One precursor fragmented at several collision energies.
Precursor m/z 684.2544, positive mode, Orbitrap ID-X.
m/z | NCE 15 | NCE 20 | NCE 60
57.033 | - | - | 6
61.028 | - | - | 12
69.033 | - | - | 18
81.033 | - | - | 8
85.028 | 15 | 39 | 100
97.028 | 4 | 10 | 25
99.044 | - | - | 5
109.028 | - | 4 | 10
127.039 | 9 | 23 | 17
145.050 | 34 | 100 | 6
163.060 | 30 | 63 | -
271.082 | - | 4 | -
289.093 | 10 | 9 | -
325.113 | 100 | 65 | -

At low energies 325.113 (C12H21O10+) dominates the spectrum; 85.028 (C4H5O2+) does so at high energies.
Q: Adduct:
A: [M+NH4]+
Q: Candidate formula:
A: C24H42O21
Q: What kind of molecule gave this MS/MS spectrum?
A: Carbohydrates and carbohydrate conjugates
Q: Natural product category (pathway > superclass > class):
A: Carbohydrates; Saccharides
Q: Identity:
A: Isomaltotetraose
Q: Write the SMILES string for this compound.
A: OCC1OC(OCC2OC(OCC3OC(OCC4OC(O)C(O)C(O)C4O)C(O)C(O)C3O)C(O)C(O)C2O)C(O)C(O)C1O
